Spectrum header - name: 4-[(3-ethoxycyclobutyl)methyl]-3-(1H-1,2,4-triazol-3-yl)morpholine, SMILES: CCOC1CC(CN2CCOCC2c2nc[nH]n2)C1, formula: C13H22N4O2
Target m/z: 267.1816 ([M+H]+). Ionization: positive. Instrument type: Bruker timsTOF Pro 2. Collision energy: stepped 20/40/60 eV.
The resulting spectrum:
# Peak m/z,RelativeIntensity,assignment
86.061,0.04,C4H8NO+
98.061,0.06,C5H8NO+
111.069,0.04,C4H7N4+
152.108,0.07,C9H14NO+
167.094,0.05,C7H11N4O+
198.150,1.00,C11H20NO2+
221.140,0.06,C11H17N4O+
267.182,0.19,C13H23N4O2+
Collision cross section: 156.2
